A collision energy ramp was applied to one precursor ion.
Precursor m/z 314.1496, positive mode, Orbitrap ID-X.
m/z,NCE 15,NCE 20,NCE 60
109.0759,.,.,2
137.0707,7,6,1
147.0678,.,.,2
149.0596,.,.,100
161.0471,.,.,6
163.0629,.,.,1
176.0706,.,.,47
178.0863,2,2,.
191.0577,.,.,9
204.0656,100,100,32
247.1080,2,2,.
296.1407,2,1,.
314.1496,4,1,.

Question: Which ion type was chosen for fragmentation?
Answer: [M+H]+
Question: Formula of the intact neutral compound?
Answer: C17H19N3O3
Question: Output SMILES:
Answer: COc1cc2cc(C(=O)NCCn3cccc3)[nH]c2cc1OC
